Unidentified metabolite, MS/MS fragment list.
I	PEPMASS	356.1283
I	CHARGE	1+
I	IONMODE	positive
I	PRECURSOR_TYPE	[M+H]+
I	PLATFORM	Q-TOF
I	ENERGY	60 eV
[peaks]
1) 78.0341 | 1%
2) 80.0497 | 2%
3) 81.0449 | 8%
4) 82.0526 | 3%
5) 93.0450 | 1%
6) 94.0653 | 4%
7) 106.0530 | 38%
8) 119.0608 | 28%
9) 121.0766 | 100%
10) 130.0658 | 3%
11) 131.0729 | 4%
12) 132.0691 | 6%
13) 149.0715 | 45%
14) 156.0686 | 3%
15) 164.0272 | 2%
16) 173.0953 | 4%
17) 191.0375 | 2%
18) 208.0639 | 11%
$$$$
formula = C18H18ClN5O
smiles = Cc1[nH]nc(NC(=O)C2CCn3ccnc3C2)c1-c1ccc(Cl)cc1
